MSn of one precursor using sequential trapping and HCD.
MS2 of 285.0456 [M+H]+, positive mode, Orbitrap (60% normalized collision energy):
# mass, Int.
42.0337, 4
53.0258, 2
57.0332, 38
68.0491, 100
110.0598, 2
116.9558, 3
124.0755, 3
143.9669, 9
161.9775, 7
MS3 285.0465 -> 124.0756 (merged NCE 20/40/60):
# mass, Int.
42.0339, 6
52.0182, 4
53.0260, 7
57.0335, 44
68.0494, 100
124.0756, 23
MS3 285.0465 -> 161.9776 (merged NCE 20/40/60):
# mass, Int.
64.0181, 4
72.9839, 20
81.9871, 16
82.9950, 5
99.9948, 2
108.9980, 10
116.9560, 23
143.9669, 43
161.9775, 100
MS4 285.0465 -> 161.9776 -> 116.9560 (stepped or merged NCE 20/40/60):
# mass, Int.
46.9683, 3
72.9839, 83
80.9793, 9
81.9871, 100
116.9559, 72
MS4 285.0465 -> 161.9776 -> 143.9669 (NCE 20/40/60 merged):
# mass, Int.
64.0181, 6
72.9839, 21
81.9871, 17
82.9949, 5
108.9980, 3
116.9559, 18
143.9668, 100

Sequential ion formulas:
C12H14ClN2O2S+ -(C5H4ClNOS)-> C7H10NO+
C12H14ClN2O2S+ -(C7H9NO)-> C5H5ClNOS+ -(CH3NO)-> C4H2ClS+
C12H14ClN2O2S+ -(C7H9NO)-> C5H5ClNOS+ -(H2O)-> C5H3ClNS+
Suggest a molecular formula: C12H13ClN2O2S
2D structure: CCc1onc(C)c1C[S+]([O-])c1ncccc1Cl
